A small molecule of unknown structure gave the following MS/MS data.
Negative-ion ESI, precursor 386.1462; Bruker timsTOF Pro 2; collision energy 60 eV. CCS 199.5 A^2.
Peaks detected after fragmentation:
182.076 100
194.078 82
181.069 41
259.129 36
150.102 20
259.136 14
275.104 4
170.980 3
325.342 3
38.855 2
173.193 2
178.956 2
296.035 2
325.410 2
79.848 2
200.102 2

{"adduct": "[M-H]-", "formula": "C19H22FN5OS", "smiles": "c1(SCC(=O)N(CCC#N)c2ccc(F)cc2)nnc(CC2CCCC2)[nH]1"}
